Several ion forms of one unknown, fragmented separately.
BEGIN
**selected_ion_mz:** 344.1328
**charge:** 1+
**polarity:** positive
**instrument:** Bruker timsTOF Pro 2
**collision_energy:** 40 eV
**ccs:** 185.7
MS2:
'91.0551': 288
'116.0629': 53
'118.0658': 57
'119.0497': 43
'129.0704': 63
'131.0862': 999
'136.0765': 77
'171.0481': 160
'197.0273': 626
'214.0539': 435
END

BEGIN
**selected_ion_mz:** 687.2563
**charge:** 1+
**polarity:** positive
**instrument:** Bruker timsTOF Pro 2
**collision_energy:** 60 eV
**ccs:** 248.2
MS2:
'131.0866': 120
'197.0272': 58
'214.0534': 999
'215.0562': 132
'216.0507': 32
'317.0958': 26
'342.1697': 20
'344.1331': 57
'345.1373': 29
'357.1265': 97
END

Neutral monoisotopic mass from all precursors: 343.1255 from 344.1328 as [M+H]+, 343.1245 from 687.2563 as [2M+H]+.
Formula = C19H21NO3S
Fragments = from the [2M+H]+ precursor, 344.1331 C19H22NO3S+; 214.0534 C9H12NO3S+; 197.0272 C9H9O3S+; 131.0866 C10H11+
Smiles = c1c(C(=O)NC2(C)Cc3ccccc3C2)ccc(C)c1S(C)(=O)=O
